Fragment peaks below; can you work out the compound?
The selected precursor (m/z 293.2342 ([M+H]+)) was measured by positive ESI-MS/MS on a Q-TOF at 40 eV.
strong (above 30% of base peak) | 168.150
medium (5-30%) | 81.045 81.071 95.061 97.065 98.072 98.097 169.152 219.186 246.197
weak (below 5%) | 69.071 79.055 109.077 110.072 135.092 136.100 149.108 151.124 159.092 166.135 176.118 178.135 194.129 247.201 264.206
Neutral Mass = 292.2263
Precursor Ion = C16H29N4O+
Fragments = 246.197 C15H24N3+; 168.150 C9H18N3+; 98.072 C4H8N3+; 95.061 C5H7N2+; 81.045 C4H5N2+
Formula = C16H28N4O
Rdbe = 5
Groups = amide, primary amine, pyrazole
Smiles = Cc1c(NC(=O)C2(CN)CCCC2)cnn1CCC(C)C
